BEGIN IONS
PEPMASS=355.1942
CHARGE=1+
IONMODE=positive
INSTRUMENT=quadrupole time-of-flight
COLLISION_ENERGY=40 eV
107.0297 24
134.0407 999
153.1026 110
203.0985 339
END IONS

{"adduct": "[M+H]+", "neutral_mass": "354.1856", "formula": "C20H23FN4O", "smiles": "CN(C)Cc1cc(OC2CCN(Cc3cccc(C#N)c3F)C2)ccn1", "name": "3-{[3-({2-[(dimethylamino)methyl]pyridin-4-yl}oxy)pyrrolidin-1-yl]methyl}-2-fluorobenzonitrile"}
